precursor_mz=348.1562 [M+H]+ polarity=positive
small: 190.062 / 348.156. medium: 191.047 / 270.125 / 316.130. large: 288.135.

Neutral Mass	347.1481
Formula	C17H21N3O5
Precursor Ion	C17H22N3O5+
Fragments	316.130 C16H18N3O4+, 288.135 C15H18N3O3+, 270.125 C15H16N3O2+, 191.047 C9H7N2O3+, 190.062 C9H8N3O2+
Smiles	COC(=O)C1(NC(=O)c2c(C)oc3ncn(C)c(=O)c23)CCCCC1
Instrument	Bruker timsTOF Pro 2
Collision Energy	20 eV
Ccs	178.2
